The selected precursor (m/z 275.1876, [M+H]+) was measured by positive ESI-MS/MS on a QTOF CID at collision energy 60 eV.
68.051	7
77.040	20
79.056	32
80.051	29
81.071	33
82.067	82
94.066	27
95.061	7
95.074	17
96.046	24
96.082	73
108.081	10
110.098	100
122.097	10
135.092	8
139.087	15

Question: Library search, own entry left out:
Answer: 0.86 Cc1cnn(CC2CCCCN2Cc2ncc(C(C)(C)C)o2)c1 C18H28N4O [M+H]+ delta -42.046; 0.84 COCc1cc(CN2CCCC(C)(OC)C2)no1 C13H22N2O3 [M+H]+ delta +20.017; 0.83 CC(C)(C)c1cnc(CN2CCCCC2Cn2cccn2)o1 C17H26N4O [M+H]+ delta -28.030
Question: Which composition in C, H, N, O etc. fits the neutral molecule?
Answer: C15H22N4O
Question: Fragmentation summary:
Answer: 110.098 C7H12N+, 96.082 C6H10N+, 82.067 C5H8N+, 81.071 C6H9+, 79.056 C6H7+
Question: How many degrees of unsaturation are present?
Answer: 7
Question: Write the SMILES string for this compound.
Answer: Cc1cnn(CC2CCCCN2Cc2cc(C)on2)c1
